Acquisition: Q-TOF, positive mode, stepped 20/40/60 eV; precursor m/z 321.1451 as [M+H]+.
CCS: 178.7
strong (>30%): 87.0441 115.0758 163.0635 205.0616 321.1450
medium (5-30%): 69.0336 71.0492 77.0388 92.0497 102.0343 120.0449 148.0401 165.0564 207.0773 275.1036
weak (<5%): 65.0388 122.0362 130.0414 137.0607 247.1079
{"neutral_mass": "320.1372", "formula": "C16H20N2O5", "fragments": "207.0773 C10H11N2O3+; 205.0616 C10H9N2O3+; 148.0401 C8H6NO2+; 115.0758 C6H11O2+; 87.0441 C4H7O2+", "rdbe": "8", "groups": "methoxy; benzene ring", "smiles": "CCOC1(c2nnc(-c3ccc(OC)c(OC)c3)o2)CCOC1"}
